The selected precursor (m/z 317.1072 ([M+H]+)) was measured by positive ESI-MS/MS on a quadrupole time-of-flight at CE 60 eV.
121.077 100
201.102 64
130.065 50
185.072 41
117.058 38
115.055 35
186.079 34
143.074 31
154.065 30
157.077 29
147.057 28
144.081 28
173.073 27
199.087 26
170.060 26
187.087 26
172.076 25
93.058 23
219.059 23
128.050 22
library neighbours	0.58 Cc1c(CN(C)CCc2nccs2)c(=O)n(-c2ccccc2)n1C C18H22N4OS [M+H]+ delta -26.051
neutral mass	316.0994
formula	C15H16N4O2S
fragments	185.072 C11H9N2O+, 130.065 C9H8N+, 121.077 C7H9N2+
smiles	CCc1nnsc1C(=O)Nc1ccc(N2CCCC2=O)cc1
